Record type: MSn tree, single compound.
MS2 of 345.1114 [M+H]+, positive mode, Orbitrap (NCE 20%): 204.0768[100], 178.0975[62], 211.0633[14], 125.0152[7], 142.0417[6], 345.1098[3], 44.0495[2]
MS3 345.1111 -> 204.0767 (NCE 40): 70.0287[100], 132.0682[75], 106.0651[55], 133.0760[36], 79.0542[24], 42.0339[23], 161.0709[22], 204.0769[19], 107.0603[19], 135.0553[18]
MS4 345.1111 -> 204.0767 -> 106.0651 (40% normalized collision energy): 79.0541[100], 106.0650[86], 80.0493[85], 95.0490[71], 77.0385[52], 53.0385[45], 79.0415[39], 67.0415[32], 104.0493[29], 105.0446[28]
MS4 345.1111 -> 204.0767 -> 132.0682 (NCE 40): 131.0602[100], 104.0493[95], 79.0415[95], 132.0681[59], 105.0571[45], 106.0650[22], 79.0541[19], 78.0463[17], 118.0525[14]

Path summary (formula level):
C17H18ClN4O2+ -(C7H8ClN)-> C10H10N3O2+ -(C3H2N2O2)-> C7H8N+
C17H18ClN4O2+ -(C7H8ClN)-> C10H10N3O2+ -(C2H2NO2)-> C8H8N2+
Q: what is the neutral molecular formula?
C17H17ClN4O2
Predicted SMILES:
O=C(NCCn1cc(-c2ccoc2)cn1)NCc1ccc(Cl)cc1
